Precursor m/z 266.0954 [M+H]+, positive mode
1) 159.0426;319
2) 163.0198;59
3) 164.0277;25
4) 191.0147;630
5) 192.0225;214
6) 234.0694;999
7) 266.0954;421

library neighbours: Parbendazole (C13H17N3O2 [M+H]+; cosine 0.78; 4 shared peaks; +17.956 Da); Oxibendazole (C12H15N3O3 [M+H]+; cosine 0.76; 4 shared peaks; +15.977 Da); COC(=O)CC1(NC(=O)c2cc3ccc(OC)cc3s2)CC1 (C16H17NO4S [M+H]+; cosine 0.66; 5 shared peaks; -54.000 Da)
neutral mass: 265.0885
formula: C12H15N3O2S
fragments: 234.0694 C11H12N3OS+; 191.0147 C8H5N3OS+; 159.0426 C8H5N3O+
class: Organoheterocyclic compounds > Benzimidazoles > 2-benzimidazolylcarbamic acid esters
name: albendazole
smiles: CCCSc1ccc2nc(NC(=O)OC)[nH]c2c1
instrument: Orbitrap ID-X
collision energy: stepped or merged NCE 20/30/60
